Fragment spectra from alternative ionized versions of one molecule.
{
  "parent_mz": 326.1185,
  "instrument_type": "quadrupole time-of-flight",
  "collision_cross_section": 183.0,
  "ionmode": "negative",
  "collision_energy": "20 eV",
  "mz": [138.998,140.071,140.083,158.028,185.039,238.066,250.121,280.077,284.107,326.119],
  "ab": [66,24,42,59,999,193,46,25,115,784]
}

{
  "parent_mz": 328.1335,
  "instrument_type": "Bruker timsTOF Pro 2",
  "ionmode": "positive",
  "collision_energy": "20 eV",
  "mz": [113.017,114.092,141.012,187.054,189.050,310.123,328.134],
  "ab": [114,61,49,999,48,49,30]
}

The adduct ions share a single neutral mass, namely 327.1258 from 326.1185 as [M-H]-, 327.1262 from 328.1335 as [M+H]+.
Formula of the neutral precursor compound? C14H21N3O4S. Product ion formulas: from the [M-H]- precursor, 284.107 C12H18N3O3S-, 238.066 C10H12N3O2S-, 185.039 C7H9N2O2S-, 158.028 C6H8NO2S-, 138.998 C5H3N2OS-. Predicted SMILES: CCOC(=O)Cc1csc(NC(=O)C(NC(C)=O)C(C)C)n1.
